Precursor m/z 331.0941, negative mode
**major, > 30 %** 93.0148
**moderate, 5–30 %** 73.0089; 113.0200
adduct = [M-H]-
formula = C14H18F2N2O3S
rdbe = 6
groups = amide, sulfonamide, benzene ring, aryl fluoride
smiles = CC1CC(S(=O)(=O)NCCNC(=O)c2c(F)cccc2F)C1
name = 2,6-difluoro-N-[2-(3-methylcyclobutanesulfonamido)ethyl]benzamide
instrument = Bruker timsTOF Pro 2
collision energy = 60 eV
ccs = 175.5
